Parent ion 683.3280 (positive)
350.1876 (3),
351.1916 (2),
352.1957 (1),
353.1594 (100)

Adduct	[2M+Na]+
Neutral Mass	330.1692
Formula	C17H22N4O3
Instrument	Bruker timsTOF Pro 2
Collision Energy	40 eV
Ccs	243.9
